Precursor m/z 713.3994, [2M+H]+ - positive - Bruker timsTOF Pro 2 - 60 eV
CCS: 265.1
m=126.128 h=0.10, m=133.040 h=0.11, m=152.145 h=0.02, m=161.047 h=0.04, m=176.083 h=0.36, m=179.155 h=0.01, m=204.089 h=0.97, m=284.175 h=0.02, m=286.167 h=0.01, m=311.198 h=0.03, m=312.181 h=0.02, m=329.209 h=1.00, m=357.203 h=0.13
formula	C18H24N6O2
precursor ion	C36H49N12O4+
fragments	357.203 C18H25N6O2+; 329.209 C17H25N6O+; 204.089 C9H10N5O+; 161.047 C7H5N4O+; 133.040 C7H5N2O+; 126.128 C8H16N+
groups	amide; lactam; pyridine; piperazine
smiles	Cn1nnc2cc(C(=O)N3CCNC(=O)C3CC3CCCCC3)cnc21
